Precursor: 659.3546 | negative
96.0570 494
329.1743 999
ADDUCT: [2M-H]-
FORMULA: C16H22N6O2
PRECURSOR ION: C32H43N12O4-
FRAGMENTS: 329.1743 C16H21N6O2-; 96.0570 C4H6N3-
RDBE: 9
SMILES: CC1CN(c2ccc(CNC(=O)NCc3cc[nH]n3)cn2)CCO1
INSTRUMENT: Bruker timsTOF Pro 2
COLLISION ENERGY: 20/40/60 eV combined
CCS: 239.2
